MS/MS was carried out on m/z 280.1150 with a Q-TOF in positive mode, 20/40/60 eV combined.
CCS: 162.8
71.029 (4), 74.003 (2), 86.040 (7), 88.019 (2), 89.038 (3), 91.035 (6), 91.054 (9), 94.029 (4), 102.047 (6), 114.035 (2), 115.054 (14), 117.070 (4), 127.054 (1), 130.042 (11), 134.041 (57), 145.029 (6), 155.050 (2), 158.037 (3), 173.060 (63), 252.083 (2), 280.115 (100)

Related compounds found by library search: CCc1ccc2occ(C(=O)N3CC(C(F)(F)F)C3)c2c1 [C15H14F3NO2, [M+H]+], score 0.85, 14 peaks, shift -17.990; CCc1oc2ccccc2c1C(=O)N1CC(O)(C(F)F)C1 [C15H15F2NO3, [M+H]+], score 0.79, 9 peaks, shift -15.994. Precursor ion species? [M+H]+. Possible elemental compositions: C10H18F5NS (-1.0 ppm), C15H15F2NO2 (+2.3 ppm), C8H12F3N7O (+7.8 ppm); 22 CHNOPSFCl formulas within 10 ppm. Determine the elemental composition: C15H15F2NO2. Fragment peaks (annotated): 173.060 C11H9O2+; 145.029 C9H5O2+; 134.041 C5H6F2NO+; 130.042 C9H6O+; 115.054 C9H7+; 102.047 C8H6+; 91.054 C7H7+; 86.040 C4H5FN+. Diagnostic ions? 91.054 = benzyl/tropylium. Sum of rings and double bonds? 8. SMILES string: CCc1ccc2occ(C(=O)N3CC(F)C(F)C3)c2c1.
